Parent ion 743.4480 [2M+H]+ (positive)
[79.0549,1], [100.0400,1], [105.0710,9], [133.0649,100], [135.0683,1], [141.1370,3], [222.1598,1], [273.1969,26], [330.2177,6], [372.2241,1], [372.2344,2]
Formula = C21H29N3O3
Precursor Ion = C42H59N6O6+
Fragments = 330.2177 C19H28N3O2+; 273.1969 C17H25N2O+; 141.1370 C8H17N2+; 133.0649 C9H9O+; 105.0710 C8H9+
Rdbe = 9
Smiles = CC(=O)NCC(=O)N1CCCC2CN(C(=O)c3cccc(C)c3C)CCC21
Name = N-{2-[6-(2,3-dimethylbenzoyl)-decahydro-1,6-naphthyridin-1-yl]-2-oxoethyl}acetamide
Instrument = Bruker timsTOF Pro 2
Collision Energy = 60 eV
Ccs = 277.6
